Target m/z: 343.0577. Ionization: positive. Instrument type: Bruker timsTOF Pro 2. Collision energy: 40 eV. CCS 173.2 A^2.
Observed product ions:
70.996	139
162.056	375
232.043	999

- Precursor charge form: [M+H]+
- What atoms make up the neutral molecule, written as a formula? C17H14N2O2S2
- Resolved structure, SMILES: COC(=O)c1cccc(-c2nc(CSc3ccccn3)cs2)c1
